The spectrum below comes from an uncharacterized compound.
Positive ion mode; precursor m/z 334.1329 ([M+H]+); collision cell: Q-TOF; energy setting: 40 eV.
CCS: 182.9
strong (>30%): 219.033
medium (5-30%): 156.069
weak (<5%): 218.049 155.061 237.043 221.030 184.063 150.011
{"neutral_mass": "333.1244", "formula": "C17H20ClN3O2", "groups": "amide, methoxy, benzene ring, pyrazole, aryl chloride", "name": "1-(4-chlorophenyl)-N-(1-cyclopropyl-2-methoxyethyl)-5-methyl-1H-pyrazole-3-carboxamide", "smiles": "C1CC1C(COC)NC(=O)c1cc(C)n(-c2ccc(Cl)cc2)n1"}
